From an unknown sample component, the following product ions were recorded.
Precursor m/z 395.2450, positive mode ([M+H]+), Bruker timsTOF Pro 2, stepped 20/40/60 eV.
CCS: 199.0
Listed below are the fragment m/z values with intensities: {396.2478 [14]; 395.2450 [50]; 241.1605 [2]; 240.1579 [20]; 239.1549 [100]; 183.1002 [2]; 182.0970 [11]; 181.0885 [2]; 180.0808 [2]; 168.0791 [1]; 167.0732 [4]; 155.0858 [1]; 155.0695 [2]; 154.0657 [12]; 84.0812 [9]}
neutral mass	394.2369
precursor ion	C23H31N4O2+
fragments	239.1549 C16H19N2+; 182.0970 C13H12N+; 167.0732 C12H9N+; 154.0657 C11H8N+; 84.0812 C5H10N+
diagnostic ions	84.0812 = tetrahydropyridinium (piperidine type)
formula	C23H30N4O2
rdbe	11
groups	amide, tertiary amine, benzene ring, pyridine, piperidine, piperazine
smiles	N1(C(C)C(=O)N2CCN(C(C)=O)CC2)CCC(c2cccc3cnccc23)CC1
